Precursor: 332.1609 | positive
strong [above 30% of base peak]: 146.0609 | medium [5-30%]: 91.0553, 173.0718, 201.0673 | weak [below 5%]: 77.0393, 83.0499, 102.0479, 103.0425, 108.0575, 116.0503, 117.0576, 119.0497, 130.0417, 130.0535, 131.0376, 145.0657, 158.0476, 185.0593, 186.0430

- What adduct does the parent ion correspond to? [M+H]+
- What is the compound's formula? C17H21N3O4
- Major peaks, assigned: 201.0673 C11H9N2O2+; 186.0430 C10H6N2O2+; 173.0718 C10H9N2O+; 91.0553 C7H7+
- Indicative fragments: 77.0393 = phenyl
- Enter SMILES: COc1ccc(-c2cc(C(=O)NC3COCCC3OC)[nH]n2)cc1
- Which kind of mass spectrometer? Bruker timsTOF Pro 2
- Energy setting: 60 eV
- CCS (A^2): 182.2
